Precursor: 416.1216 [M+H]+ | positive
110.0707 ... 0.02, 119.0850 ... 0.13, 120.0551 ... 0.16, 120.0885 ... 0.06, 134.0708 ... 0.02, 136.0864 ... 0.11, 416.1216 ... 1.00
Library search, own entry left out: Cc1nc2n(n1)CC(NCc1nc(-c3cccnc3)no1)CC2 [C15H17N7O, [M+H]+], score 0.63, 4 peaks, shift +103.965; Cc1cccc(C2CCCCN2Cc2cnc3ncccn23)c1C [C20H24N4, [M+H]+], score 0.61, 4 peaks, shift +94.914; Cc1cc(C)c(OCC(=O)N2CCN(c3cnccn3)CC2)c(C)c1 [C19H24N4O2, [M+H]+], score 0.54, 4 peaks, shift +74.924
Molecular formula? C21H16F3N3O3
What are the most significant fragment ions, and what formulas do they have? 136.0864 C7H10N3+, 120.0551 C6H6N3+
Candidate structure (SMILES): O=C1c2cc(-c3ccc(OC(F)(F)F)cc3)ccc2OCCN1Cc1ncccn1
Structure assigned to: Eleclazine
Instrument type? Orbitrap ID-X
Collision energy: NCE 20%
